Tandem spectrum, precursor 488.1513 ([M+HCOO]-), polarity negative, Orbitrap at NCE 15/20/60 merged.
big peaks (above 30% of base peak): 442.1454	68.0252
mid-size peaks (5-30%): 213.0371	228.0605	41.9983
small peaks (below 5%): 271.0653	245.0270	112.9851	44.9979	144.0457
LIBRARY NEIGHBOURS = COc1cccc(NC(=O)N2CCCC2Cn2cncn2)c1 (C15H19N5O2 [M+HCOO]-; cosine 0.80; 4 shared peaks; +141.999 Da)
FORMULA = C23H21N7OS
NEUTRAL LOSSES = CH2O2 (formic acid from the adduct) to 442.1454
DIAGNOSTIC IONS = 41.9983 = cyanate
SMILES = Cc1nn(C)c2nc(-c3cccs3)cc(C(=O)NCc3ccccc3Cn3cncn3)c12
